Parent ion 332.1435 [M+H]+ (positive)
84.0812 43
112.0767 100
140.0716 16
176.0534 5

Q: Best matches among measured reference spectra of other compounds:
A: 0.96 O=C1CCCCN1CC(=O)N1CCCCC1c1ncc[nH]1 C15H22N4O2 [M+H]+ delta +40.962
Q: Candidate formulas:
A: C13H24ClF2NO4 (+0.1 ppm), C17H21N3O2S (+2.3 ppm), C12H19F2N7S (-8.6 ppm); 55 CHNOPSFCl formulas within 10 ppm
Q: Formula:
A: C17H21N3O2S
Q: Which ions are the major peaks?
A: 140.0716 C7H10NO2+; 112.0767 C6H10NO+; 84.0812 C5H10N+
Q: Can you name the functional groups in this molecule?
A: amide; lactam; benzene ring; thiazole
Q: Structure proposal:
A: c12ccccc1sc(CCCNC(=O)CN1CCCCC1=O)n2
Q: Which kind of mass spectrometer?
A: Bruker timsTOF Pro 2
Q: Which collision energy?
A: 40 eV
Q: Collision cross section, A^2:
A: 175.0
